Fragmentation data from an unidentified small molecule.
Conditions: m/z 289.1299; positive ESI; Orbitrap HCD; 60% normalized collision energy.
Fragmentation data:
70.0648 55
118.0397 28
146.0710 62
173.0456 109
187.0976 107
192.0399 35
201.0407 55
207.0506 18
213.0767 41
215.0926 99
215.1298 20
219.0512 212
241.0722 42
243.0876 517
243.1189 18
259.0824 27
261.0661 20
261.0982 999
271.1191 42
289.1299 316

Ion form [M+H]+; neutral M computed as 289.1299 - 1.0073 = 288.1226.
15 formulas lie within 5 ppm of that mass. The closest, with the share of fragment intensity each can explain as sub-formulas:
C14H16N4O3 +1.3 ppm, 97%
C10H20F3N2O2P +4.1 ppm, 91%
C8H17N8O2P +4.9 ppm, 94%
Tie-break: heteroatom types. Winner C14H16N4O3 (+1.3 ppm, RDBE 9); runner-up C8H17N8O2P needs more element kinds.
What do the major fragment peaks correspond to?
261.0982 C12H13N4O3+, loss of ethylene (C2H4)
243.0876 C12H11N4O2+, loss of C2H6O
219.0512 C9H7N4O3+, loss of C5H10
215.0926 C11H11N4O+, loss of C3H6O2 (methyl acetate or propionic acid)
201.0407 C9H5N4O2+, loss of C5H12O
187.0976 C10H11N4+, loss of C4H6O3
173.0456 C8H5N4O+, loss of C6H12O2
146.0710 C8H8N3+, loss of C6H9NO3
70.0648 C4H8N+, loss of C10H9N3O3; pyrrolinium (proline/pyrrolidine immonium)
Substructures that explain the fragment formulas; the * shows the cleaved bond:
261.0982 *n1cc(C(=O)O)c(=O)c2cnc(N3CCCC3)nc21
243.0876 *C(=O)c1cn(*)c2nc(N3CCCC3)ncc2c1=O
215.0926 *c1cn(*)c2nc(N3CCCC3)ncc2c1=O
70.0648 *N1CCCC1
The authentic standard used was piromidic acid, C14H16N4O3, SMILES CCn1cc(C(=O)O)c(=O)c2cnc(N3CCCC3)nc21.
Classification: Pyridopyrimidines
